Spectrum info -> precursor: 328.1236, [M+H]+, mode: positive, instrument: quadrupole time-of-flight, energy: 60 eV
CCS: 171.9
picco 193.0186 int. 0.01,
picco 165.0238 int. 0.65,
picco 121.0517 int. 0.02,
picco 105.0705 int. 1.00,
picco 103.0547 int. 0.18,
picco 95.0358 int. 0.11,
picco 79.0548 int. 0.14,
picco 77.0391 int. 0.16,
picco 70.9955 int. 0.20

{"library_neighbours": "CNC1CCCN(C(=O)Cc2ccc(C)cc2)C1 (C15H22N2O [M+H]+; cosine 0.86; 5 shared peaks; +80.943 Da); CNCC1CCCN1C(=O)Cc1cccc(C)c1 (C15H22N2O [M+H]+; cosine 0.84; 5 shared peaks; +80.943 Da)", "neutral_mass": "327.1154", "formula": "C16H17N5OS", "fragments": "165.0238 C6H5N4S+, 105.0705 C8H9+, 103.0547 C8H7+", "groups": "amide, benzene ring, thiazole", "smiles": "CN(CCc1ccccc1)C(=O)Cc1csc(-c2nnc[nH]2)n1"}
